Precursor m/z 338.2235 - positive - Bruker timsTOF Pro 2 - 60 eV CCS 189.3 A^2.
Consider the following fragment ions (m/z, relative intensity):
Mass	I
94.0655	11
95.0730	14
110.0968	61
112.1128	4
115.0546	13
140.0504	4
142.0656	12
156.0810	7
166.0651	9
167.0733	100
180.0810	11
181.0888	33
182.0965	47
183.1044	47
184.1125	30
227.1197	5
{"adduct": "[M+H]+", "formula": "C21H27N3O", "smiles": "c1c(C)ccc2nc(C3CC3)cc(C(=O)NCC3CCCN(C)C3)c12"}
